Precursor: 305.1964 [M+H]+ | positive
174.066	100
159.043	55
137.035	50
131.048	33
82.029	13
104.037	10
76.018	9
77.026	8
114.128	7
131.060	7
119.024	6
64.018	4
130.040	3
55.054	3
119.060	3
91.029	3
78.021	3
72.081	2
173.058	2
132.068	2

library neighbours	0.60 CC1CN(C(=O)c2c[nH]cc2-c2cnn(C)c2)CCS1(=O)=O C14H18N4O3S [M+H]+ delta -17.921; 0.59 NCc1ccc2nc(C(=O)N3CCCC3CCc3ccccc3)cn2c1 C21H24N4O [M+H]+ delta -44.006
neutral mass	304.1899
candidate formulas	C16H32OS2 (-1.1 ppm), C9H21FN10O (+2.4 ppm), C16H24N4O2 (-2.6 ppm); 7 CHNOPSFCl formulas within 5 ppm
formula	C16H24N4O2
precursor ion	C16H25N4O2+
rdbe	7
smiles	CCCN(CC(C)(C)O)C(=O)Nc1ccn2cc(C)nc2c1
instrument	Orbitrap ID-X, MSn scans merged into one pseudo-MS2
collision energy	stepped or merged NCE 20/30/40/60
